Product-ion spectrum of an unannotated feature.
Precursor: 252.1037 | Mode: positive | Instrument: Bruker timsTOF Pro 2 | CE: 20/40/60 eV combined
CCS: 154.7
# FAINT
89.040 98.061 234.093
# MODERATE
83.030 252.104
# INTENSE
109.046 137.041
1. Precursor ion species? [M+H]+
2. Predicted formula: C13H14FNO3
3. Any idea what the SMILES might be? Cc1ccc(C(=O)N2CCC(C(=O)O)C2)cc1F
